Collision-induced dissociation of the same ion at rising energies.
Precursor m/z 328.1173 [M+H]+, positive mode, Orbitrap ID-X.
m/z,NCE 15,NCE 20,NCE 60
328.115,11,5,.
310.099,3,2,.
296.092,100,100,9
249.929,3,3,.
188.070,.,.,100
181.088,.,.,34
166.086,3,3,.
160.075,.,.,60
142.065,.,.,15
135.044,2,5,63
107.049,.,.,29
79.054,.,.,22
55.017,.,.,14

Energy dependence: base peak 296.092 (C17H14NO4+) at low CE -> 188.070 (C11H10NO2+) at high CE.
1. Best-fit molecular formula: C18H17NO5
2. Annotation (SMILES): COC(=O)c1ccc(C)c(NC(=O)C2COc3ccccc3O2)c1
